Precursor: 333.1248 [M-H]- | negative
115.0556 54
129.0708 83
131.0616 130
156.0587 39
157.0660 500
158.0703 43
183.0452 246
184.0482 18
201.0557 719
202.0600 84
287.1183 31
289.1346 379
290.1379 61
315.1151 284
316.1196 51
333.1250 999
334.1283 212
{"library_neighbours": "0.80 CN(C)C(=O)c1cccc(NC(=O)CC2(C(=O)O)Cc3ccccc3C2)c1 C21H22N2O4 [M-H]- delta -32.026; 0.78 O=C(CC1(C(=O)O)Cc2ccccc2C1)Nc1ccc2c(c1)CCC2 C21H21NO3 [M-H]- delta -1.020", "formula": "C20H18N2O3", "smiles": "N#CCc1ccc(NC(=O)CC2(C(=O)O)Cc3ccccc3C2)cc1", "instrument": "Bruker timsTOF Pro 2", "collision_energy": "20/40/60 eV combined", "ccs": "187.8"}
